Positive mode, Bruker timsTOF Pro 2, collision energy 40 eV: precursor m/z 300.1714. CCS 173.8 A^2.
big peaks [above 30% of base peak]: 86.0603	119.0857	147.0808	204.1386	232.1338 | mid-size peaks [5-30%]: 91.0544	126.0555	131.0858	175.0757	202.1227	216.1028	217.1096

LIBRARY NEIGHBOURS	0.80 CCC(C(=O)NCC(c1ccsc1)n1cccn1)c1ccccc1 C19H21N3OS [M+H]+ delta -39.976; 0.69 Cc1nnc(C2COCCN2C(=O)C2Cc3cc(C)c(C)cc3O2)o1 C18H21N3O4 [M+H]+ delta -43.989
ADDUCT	[M+H]+
NEUTRAL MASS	299.1634
FORMULA	C17H21N3O2
PRECURSOR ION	C17H22N3O2+
SMILES	Cc1cc2c(cc1C)OC(C(=O)N(C)CCn1cccn1)C2
